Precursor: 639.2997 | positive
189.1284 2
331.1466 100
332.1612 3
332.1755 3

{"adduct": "[2M+Na]+", "formula": "C16H24N2O2S", "groups": "amide; alcohol; tertiary amine; thioether; benzene ring; piperazine", "name": "1-[4-(2-hydroxyethyl)piperazin-1-yl]-2-{[(4-methylphenyl)methyl]sulfanyl}ethan-1-one", "smiles": "Cc1ccc(CSCC(=O)N2CCN(CCO)CC2)cc1", "instrument": "Bruker timsTOF Pro 2", "collision_energy": "stepped 20/40/60 eV", "ccs": "254.0"}
